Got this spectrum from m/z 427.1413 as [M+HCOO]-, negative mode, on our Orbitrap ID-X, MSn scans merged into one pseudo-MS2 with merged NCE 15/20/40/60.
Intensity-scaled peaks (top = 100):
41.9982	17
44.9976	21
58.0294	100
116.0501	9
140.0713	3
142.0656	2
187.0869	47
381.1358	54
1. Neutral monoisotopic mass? 382.1448
2. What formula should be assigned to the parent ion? C23H24ClN2O4-
3. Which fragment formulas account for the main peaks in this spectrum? 381.1358 C22H22ClN2O2-, 187.0869 C11H11N2O-, 58.0294 C2H4NO-
4. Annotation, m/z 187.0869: C11H11N2O-
5. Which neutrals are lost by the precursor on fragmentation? CH2O2 (formic acid from the adduct) to 381.1358
6. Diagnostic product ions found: 41.9982 = cyanate
7. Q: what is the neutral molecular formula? C22H23ClN2O2
8. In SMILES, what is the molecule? O=C(CCc1c[nH]c2ccccc12)N1CCC(O)(c2ccc(Cl)cc2)CC1
